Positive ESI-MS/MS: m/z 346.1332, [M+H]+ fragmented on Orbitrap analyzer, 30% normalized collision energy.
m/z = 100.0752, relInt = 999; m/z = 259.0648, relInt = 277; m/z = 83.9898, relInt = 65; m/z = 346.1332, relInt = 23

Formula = C16H19N5O2S
Precursor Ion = C16H20N5O2S+
Fragments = 259.0648 C12H11N4OS+; 100.0752 C5H10NO+
Groups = tertiary amine; benzene ring; morpholine
Smiles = CCOc1ccccc1-c1nn2c(CN3CCOCC3)nnc2s1
